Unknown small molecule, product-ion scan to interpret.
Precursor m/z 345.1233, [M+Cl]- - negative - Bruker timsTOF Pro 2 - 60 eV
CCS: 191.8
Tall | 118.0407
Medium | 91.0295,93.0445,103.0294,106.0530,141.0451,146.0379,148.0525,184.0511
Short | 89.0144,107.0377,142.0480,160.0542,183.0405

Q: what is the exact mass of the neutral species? 310.1542
Calculated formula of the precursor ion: C16H18ClN6O-
Which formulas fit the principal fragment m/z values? 184.0511 C10H6N3O-; 148.0525 C7H6N3O-; 141.0451 C9H5N2-; 118.0407 C6H4N3-; 106.0530 C6H6N2-; 103.0294 C6H3N2-; 93.0445 C5H5N2-; 91.0295 C5H3N2-
Any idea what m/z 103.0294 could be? C6H3N2-
What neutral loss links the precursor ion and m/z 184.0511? C6H12ClN3
Provide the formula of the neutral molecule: C16H18N6O
How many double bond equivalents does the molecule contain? 11
What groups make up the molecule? lactam; aniline nitrogen; nitrile; pyridine; imidazole
Structure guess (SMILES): CN1C(=O)CC(CNc2ccc(C#N)nc2)C1c1nccn1C
Proper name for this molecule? 5-({[(2R,3S)-1-methyl-2-(1-methyl-1H-imidazol-2-yl)-5-oxopyrrolidin-3-yl]methyl}amino)pyridine-2-carbonitrile
